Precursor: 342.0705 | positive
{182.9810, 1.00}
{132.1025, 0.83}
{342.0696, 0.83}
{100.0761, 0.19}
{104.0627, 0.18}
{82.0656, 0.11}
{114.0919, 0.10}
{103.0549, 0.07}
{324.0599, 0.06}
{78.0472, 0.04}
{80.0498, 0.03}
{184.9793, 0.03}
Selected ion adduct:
[M+H]+
Candidate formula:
C15H20BrNO3
Give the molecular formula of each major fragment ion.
324.0599 C15H19BrNO2+, 182.9810 C8H8Br+, 132.1025 C6H14NO2+, 114.0919 C6H12NO+, 104.0627 C8H8+, 103.0549 C8H7+, 100.0761 C5H10NO+, 82.0656 C5H8N+
Total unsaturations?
6
Structure, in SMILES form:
OCC1CC(OC)CN1C(=O)Cc1ccc(Br)cc1C
Substance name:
2-(4-bromo-2-methylphenyl)-1-[(2S,4R)-2-(hydroxymethyl)-4-methoxypyrrolidin-1-yl]ethan-1-one
MS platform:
Bruker timsTOF Pro 2
CE:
20/40/60 eV combined
Collision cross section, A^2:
170.7
